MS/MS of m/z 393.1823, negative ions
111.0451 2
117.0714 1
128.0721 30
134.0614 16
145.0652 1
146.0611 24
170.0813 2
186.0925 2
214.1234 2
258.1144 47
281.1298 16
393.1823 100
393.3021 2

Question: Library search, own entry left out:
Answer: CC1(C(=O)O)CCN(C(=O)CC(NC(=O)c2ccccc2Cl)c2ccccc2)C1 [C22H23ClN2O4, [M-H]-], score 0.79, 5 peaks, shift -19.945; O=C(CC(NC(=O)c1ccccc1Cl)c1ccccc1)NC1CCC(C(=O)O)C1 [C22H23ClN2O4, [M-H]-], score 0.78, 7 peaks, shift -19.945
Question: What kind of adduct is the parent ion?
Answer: [M-H]-
Question: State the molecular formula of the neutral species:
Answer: C23H26N2O4
Question: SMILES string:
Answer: Cc1ccc(C(=O)NC(CC(=O)NC2(CC(=O)O)CCC2)c2ccccc2)cc1
Question: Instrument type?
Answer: Bruker timsTOF Pro 2
Question: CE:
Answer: stepped 20/40/60 eV
Question: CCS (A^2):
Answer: 198.1
